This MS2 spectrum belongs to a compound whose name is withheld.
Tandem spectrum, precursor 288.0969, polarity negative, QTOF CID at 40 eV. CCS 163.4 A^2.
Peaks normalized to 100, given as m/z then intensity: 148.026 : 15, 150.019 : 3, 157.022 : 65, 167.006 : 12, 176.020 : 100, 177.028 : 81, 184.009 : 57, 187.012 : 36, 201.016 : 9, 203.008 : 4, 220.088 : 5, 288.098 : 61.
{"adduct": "[M-H]-", "neutral_mass": "289.1038", "precursor_ion": "C12H13F3N3O2-", "fragments": "220.088 C11H11FN3O-; 187.012 C7H2F3N2O-; 184.009 C7H2F2N2O2-; 177.028 C6H4F3N2O-; 176.020 C6H3F3N2O-; 167.006 C7HF2N2O-; 157.022 C6H3F2N2O-; 148.026 C5H3F3N2-", "formula": "C12H14F3N3O2", "rdbe": "6", "groups": "amide; primary amine; pyridine; trifluoromethyl", "smiles": "NC1(C(=O)Nc2cc(C(F)(F)F)c[nH]c2=O)CCCC1"}
